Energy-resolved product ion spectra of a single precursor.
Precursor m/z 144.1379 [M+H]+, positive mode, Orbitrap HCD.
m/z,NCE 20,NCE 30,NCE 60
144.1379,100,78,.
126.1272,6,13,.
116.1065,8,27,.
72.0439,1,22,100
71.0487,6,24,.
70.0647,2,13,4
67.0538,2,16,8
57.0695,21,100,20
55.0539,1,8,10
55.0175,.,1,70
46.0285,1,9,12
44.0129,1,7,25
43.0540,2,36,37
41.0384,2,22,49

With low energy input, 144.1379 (C8H18NO+) is the prominent product ion; with high energy input, 72.0439 (C3H6NO+) is.
{"fragments": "126.1272 C8H16N+; 116.1065 C6H14NO+; 72.0439 C3H6NO+; 71.0487 C4H7O+; 70.0647 C4H8N+; 67.0538 C5H7+; 57.0695 C4H9+; 55.0175 C3H3O+", "formula": "C8H17NO", "class": "Carboximidic acids", "smiles": "CCCC(CCC)C(N)=O", "name": "Valpromide"}
